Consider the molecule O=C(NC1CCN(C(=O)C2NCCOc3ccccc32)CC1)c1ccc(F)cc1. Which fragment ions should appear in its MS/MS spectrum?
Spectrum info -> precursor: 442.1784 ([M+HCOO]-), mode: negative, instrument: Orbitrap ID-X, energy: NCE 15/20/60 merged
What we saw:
396.1729   100; 44.9977   40; 221.1093   31; 95.0298   13; 41.9981   8; 70.0294   4; 93.0341   2.
